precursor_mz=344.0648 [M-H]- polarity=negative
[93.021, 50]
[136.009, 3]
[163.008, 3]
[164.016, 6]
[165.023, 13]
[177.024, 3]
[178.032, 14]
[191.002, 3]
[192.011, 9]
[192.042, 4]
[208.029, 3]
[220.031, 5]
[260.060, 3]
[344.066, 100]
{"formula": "C15H15N5OS2", "fragments": "260.060 C11H10N5OS-, 220.031 C8H6N5OS-, 208.029 C7H6N5OS-, 192.011 C7H4N4OS-, 178.032 C9H8NOS-, 165.023 C6H5N4S-, 164.016 C8H6NOS-, 163.008 C6H3N4S-", "smiles": "c1(C2CCCN2C(=O)c2sc(-c3nnc[nH]3)nc2C)cccs1", "name": "3-{4-methyl-5-[2-(thiophen-2-yl)pyrrolidine-1-carbonyl]-1,3-thiazol-2-yl}-4H-1,2,4-triazole", "instrument": "Bruker timsTOF Pro 2", "collision_energy": "40 eV", "ccs": "184.9"}
